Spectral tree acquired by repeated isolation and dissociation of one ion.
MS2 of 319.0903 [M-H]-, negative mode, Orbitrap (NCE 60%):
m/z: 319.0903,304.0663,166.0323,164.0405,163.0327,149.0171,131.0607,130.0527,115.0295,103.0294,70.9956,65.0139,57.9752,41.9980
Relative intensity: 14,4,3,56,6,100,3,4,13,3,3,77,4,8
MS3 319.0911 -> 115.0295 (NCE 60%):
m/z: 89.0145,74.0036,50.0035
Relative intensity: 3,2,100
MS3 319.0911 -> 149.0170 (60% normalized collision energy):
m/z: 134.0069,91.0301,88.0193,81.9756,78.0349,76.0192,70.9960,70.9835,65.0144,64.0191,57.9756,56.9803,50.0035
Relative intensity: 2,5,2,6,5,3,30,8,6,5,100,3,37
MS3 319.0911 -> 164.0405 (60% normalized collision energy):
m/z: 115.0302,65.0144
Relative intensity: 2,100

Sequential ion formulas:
C19H15N2OS- -(C12H10O)-> C7H5N2S-
C19H15N2OS- -(C11H7O)-> C8H8N2S-
1. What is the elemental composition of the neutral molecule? C19H16N2OS
2. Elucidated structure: CCc1c(C)sc(NC(=O)c2cccc3ccccc23)c1C#N
